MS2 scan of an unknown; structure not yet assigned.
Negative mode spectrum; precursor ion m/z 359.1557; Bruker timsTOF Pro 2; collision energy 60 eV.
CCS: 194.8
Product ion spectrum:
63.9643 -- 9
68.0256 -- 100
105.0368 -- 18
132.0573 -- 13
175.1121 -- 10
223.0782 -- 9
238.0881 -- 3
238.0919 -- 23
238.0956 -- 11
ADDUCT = [M-H]-
FORMULA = C18H24N4O2S
SMILES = O=S(=O)(NC1CCCn2ncnc21)c1ccc(C2CCCCC2)cc1
